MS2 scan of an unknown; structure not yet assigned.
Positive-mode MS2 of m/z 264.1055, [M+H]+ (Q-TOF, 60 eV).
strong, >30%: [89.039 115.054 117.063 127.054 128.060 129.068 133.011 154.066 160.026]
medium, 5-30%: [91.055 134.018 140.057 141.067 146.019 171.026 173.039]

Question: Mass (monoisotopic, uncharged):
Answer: 263.0980
Question: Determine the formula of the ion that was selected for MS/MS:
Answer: C14H18NO2S+
Question: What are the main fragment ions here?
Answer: 91.055 C7H7+
Question: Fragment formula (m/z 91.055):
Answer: C7H7+
Question: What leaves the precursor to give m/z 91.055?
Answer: C7H11NO2S
Question: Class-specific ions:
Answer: 91.055 = benzyl/tropylium
Question: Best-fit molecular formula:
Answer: C14H17NO2S
Question: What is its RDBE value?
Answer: 7
Question: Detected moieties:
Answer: alcohol; methoxy; benzene ring
Question: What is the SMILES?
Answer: COc1nsc(CO)c1-c1cccc(C(C)C)c1
